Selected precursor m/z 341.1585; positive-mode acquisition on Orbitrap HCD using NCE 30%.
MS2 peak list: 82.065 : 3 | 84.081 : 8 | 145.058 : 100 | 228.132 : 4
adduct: [M+H]+
formula: C16H19F3N4O
rdbe: 8
smiles: Fc1cccnc1OC1CCN(Cc2cnn(CC(F)F)c2)CC1
name: 2-[(1-{[1-(2,2-difluoroethyl)-1H-pyrazol-4-yl]methyl}piperidin-4-yl)oxy]-3-fluoropyridine
